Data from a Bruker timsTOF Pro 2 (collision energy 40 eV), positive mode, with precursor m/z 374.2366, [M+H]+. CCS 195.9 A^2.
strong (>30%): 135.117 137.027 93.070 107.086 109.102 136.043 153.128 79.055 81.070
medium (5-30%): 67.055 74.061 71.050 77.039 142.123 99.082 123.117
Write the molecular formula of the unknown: C19H35NO4S. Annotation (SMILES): CC(COC1CCCC1)CS(=O)(=O)NC1CCOC2(CCCCC2)C1. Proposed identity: 3-(cyclopentyloxy)-2-methyl-N-{1-oxaspiro[5.5]undecan-4-yl}propane-1-sulfonamide.
